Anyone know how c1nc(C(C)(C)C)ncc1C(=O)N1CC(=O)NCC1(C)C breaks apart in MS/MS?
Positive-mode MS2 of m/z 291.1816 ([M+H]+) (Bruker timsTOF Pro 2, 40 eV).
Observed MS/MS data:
72.0813 / 8 | 81.0454 / 9 | 108.0812 / 7 | 109.0401 / 8 | 111.0923 / 5 | 121.0764 / 20 | 122.0604 / 10 | 135.0919 / 24 | 163.0870 / 100 | 165.1023 / 6 | 177.0897 / 7 | 192.1134 / 69
